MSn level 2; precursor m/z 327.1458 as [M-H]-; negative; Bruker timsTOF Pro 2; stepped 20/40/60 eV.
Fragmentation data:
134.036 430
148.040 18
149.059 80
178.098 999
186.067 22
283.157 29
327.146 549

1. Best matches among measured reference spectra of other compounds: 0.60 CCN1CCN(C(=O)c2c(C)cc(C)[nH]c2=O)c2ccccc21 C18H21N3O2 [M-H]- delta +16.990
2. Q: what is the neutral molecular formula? C17H20N4O3
3. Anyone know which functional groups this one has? amide; benzene ring; pyrazole
4. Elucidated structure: CCC(CC)c1cc(NC(=O)c2cccc3c2oc(=O)n3C)[nH]n1
